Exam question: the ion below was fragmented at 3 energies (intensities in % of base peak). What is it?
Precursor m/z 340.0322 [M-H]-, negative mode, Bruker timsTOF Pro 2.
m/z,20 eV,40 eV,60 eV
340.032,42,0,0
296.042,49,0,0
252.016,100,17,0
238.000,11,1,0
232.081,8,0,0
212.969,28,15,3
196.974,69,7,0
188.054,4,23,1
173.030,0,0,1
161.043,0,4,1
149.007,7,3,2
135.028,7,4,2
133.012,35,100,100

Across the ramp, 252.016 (C11H10NO2S2-) is the base peak at the low end and 133.012 (C8H5S-) at the high end.
Question: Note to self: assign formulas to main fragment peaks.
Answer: 296.042 C13H14NO3S2-, 252.016 C11H10NO2S2-, 238.000 C10H8NO2S2-, 196.974 C8H5O2S2-, 133.012 C8H5S-
Question: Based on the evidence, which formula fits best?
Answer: C14H15NO5S2
Question: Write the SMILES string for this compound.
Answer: CC1OCCN(S(=O)(=O)c2csc3ccccc23)C1C(=O)O
